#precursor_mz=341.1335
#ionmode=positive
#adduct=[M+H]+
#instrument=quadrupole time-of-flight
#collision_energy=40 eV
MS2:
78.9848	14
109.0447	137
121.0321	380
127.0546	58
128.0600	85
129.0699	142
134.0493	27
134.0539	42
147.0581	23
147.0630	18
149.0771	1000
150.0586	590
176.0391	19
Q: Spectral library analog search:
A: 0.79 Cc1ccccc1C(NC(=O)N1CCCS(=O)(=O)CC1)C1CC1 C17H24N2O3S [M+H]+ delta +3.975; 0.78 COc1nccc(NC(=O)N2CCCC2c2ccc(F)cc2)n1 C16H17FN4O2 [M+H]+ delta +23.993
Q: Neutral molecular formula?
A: C16H21FN2O3S
Q: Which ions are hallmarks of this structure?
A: 109.0447 = fluorobenzyl
Q: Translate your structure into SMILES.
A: O=C(NCc1ccc(C2CC2)cc1F)N1CCCS(=O)(=O)CC1
